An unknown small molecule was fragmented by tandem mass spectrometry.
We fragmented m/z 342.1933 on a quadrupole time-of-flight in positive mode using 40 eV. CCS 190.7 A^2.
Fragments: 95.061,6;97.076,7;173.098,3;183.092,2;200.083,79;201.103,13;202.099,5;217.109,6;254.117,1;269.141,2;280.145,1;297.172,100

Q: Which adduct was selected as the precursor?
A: [M+H]+
Q: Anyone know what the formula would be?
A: C18H23N5O2
Q: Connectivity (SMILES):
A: C1CCCCC1(NC(=O)c1ccc(-n2nc(C)cc2C)nc1)C(N)=O
